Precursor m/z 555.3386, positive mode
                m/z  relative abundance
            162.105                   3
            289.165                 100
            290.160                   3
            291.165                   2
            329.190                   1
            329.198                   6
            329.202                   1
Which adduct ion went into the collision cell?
[2M+Na]+
Formula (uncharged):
C13H22N4O2
Best-matching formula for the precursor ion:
C26H44N8NaO4+
Report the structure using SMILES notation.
Cc1nnc(CN2CCCNC(=O)C2CC(C)C)o1
Instrument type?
Bruker timsTOF Pro 2
Collision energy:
40 eV
Collision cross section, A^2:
231.4
